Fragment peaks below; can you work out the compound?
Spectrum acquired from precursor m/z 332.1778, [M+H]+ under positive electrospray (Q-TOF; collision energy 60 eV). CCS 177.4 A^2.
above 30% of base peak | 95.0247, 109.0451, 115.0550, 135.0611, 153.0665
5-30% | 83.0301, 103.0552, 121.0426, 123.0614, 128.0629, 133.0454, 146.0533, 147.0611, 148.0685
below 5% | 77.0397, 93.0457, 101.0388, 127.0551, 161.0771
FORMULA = C18H22FN3O2
SMILES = COCCn1ccc(C(=O)N2CC(C)CC2c2ccccc2F)n1
